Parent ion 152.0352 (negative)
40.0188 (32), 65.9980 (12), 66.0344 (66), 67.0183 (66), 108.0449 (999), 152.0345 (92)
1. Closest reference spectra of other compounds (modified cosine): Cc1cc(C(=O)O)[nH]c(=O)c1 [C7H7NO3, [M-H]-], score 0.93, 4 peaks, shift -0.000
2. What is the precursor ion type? [M-H]-
3. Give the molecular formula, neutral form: C7H7NO3
4. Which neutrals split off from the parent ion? CO2 (carbon dioxide) to 108.0449
5. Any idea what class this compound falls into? Benzenoids > Benzene and substituted derivatives > Benzoic acids and derivatives
6. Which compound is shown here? 4-Aminosalicylic acid
7. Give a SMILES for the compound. Nc1ccc(C(=O)O)c(O)c1
8. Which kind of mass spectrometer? Orbitrap ID-X
9. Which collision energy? NCE 30%
